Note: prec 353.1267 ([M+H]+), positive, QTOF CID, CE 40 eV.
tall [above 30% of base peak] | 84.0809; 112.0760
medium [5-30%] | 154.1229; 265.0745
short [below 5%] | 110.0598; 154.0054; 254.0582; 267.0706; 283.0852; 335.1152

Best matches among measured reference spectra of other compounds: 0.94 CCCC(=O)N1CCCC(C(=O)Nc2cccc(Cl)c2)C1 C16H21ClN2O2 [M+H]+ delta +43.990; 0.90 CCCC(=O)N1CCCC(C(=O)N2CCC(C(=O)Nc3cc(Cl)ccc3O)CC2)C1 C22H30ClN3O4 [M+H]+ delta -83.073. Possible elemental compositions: C17H21ClN2O4 (+1.2 ppm), C11H22F2O10 (+3.7 ppm), C12H18F6N2O3 (-7.8 ppm); 87 CHNOPSFCl formulas within 10 ppm. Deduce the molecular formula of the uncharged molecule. C17H21ClN2O4. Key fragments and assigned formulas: 335.1152 C17H20ClN2O3+; 265.0745 C13H14ClN2O2+; 154.1229 C9H16NO+; 112.0760 C6H10NO+; 84.0809 C5H10N+. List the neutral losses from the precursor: H2O (water) to 335.1152. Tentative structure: CCCC(=O)N1CCCC(C(=O)Nc2ccc(Cl)c(C(=O)O)c2)C1.
